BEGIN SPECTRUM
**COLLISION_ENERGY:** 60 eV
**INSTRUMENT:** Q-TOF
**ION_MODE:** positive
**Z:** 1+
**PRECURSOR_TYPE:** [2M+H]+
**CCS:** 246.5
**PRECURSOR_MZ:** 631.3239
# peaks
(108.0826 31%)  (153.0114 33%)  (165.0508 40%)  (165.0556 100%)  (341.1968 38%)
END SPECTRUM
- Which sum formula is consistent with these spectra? C17H21N3O3
- Fragment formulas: 165.0556 C9H9O3+, 108.0826 C7H10N+
- 2D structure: C1(c2cn[nH]c2)CCCCN1C(=O)c1cc(OC)cc(OC)c1
